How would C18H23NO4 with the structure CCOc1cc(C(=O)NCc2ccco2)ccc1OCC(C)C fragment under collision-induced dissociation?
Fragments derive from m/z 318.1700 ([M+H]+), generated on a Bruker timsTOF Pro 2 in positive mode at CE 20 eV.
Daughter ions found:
221.1180 : 1.00, 165.0553 : 0.20, 81.0336 : 0.15, 318.1699 : 0.04
CCS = 184.0
